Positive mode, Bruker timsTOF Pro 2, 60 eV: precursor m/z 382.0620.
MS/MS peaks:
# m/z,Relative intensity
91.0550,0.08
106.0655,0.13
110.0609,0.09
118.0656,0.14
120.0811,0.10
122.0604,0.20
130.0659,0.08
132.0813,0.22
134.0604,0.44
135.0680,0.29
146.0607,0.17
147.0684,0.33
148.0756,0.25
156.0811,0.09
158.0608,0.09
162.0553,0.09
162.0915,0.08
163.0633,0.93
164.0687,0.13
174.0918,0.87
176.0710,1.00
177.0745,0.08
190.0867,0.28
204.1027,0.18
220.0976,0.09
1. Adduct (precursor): [M+H]+
2. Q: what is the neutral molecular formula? C18H17Cl2NO4
3. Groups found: lactam; alcohol; benzene ring; aryl chloride
4. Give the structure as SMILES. O=C1CCc2ccc(OCC(O)COc3c(Cl)cccc3Cl)cc2N1
